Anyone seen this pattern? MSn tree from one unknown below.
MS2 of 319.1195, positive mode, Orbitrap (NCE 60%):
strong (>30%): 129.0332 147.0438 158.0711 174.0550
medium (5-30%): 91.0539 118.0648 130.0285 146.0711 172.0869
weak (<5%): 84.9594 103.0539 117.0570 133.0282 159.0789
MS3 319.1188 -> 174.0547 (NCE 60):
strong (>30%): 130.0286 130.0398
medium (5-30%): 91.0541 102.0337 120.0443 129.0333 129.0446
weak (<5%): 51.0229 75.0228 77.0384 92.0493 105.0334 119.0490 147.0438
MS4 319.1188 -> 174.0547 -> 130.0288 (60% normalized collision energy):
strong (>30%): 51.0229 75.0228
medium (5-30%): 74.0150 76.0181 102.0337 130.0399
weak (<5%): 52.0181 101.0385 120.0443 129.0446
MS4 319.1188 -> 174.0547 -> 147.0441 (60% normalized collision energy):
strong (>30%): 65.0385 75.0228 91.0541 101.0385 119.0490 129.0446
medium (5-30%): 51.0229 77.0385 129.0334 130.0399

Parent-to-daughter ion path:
C18H15N4O2+ -(C8H7N3)-> C10H8NO2+ -(C2H4O)-> C8H4NO+
C18H15N4O2+ -(C8H7N3)-> C10H8NO2+ -(CHN)-> C9H7O2+
ADDUCT	[M+H]+
FORMULA	C18H14N4O2
SMILES	O=C1c2ccccc2C(=O)N1CCn1ccc(-c2cccnc2)n1
